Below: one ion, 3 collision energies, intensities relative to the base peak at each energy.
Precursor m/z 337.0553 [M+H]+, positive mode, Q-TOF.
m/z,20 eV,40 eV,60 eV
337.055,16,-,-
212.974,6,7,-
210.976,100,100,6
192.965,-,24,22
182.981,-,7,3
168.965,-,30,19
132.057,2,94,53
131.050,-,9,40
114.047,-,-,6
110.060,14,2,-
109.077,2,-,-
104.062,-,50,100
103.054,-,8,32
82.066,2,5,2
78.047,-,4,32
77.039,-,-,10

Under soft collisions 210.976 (C9H8BrO+) leads; under hard collisions 104.062 (C8H8+) leads.
{"formula": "C15H17BrN2O2", "smiles": "C(NC(=O)c1cc(Br)ccc1CC)c1coc(CC)n1", "name": "5-bromo-2-ethyl-N-[(2-ethyl-1,3-oxazol-4-yl)methyl]benzamide"}
